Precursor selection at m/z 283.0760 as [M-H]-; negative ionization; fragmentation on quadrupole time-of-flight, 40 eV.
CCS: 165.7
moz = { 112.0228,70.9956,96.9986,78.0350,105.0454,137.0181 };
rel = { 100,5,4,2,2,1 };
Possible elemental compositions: C10H10F2N6O2 (-0.2 ppm), C12H16N2O4S (+0.7 ppm), C11H14FN4O2P (-2.0 ppm), C7H11F3N6O3 (-4.2 ppm), C17H13FO3 (-5.6 ppm); 44 CHNOPSFCl formulas within 10 ppm. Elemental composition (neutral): C12H16N2O4S. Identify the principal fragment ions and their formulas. 112.0228 C5H6NS-. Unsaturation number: 6. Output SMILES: Cc1nc(C(=O)N2CCOCC2CC(=O)O)c(C)s1.
